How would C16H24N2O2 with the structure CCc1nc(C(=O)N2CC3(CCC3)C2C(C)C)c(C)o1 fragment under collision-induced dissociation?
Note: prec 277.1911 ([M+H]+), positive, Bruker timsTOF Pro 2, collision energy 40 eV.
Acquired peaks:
| ProductMz | I(rel) | ion |
| --- | --- | --- |
| 68.050 | 3 | C4H6N+ |
| 79.054 | 4 | C6H7+ |
| 81.070 | 15 | C6H9+ |
| 95.085 | 2 | C7H11+ |
| 96.045 | 12 | C5H6NO+ |
| 110.060 | 8 | C6H8NO+ |
| 123.117 | 3 | C9H15+ |
| 138.055 | 100 | C7H8NO2+ |
